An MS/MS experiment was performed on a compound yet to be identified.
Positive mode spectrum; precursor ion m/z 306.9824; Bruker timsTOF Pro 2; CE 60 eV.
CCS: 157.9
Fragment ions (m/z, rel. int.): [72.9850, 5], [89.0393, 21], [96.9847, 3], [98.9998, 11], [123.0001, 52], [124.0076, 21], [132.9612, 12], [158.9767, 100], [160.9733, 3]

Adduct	[M+H]+
Neutral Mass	305.9745
Precursor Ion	C9H9Cl2N4O2S+
Fragments	158.9767 C7H5Cl2+; 124.0076 C7H5Cl+; 123.0001 C7H4Cl+; 89.0393 C7H5+
Formula	C9H8Cl2N4O2S
Rdbe	7
Groups	sulfonamide; benzene ring; aryl chloride
Smiles	O=S(=O)(Cc1c(Cl)cccc1Cl)Nc1nnc[nH]1
